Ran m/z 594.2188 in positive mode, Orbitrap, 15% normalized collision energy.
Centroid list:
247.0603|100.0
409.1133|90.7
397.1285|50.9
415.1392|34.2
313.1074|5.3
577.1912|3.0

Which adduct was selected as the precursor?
[M+NH4]+
Elemental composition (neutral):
C28H32O13
Write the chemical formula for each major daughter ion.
409.1133 C19H21O10+; 397.1285 C22H21O7+; 247.0603 C13H11O5+
Q: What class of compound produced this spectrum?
Lignans, neolignans and related compounds / Lignan glycosides
Natural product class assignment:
Shikimates and Phenylpropanoids / Lignans / Arylnaphthalene and aryltetralin lignans
What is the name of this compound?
(-)-beta-Peltatin-5-o-beta-D-glucopyranoside
Can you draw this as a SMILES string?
OC1C(O)C(CO)OC(Oc2c3c(cc4c2OCO4)C(c2cc(OC)c(OC)c(OC)c2)C2C(=O)OCC2C3)C1O
Typical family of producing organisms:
Berberidaceae
